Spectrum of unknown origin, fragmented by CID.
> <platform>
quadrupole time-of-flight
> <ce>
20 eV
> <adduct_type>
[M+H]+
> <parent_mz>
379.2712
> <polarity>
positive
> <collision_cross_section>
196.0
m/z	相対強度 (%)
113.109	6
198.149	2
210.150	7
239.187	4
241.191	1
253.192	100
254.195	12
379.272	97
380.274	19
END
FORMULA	C20H34N4O3
SMILES	C(O)(C(=O)N1CCCN(Cc2noc(C(C)(C)C)n2)CC1)C1CCCCC1
